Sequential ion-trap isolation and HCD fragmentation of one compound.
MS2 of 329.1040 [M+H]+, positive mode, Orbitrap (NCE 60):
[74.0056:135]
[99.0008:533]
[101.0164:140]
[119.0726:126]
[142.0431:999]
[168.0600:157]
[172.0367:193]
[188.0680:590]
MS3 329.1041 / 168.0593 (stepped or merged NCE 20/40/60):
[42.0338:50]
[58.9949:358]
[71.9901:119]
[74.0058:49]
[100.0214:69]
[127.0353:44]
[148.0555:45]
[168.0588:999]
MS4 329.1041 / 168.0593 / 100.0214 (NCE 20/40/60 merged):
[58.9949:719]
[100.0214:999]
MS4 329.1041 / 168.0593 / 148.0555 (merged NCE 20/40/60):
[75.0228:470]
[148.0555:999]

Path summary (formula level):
C14H16F3N4S+, minus C7H6F3N gives C7H10N3S+
formula: C14H15F3N4S
smiles: Cc1nnc(N2CCN(c3cccc(C(F)(F)F)c3)CC2)s1
